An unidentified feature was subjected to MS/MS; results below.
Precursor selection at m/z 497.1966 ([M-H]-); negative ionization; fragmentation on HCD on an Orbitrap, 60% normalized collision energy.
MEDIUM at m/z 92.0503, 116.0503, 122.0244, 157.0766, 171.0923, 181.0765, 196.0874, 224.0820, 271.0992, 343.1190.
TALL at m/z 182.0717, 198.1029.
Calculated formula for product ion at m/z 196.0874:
C12H10N3-
Elemental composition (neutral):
C32H26N4O2
What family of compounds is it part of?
Anilides
Any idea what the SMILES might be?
Cc1nc2c([nH]1)CCN(C(=O)c1ccc(NC(=O)c3ccccc3-c3ccccc3)cc1)c1ccccc1-2
Assigned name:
Conivaptan
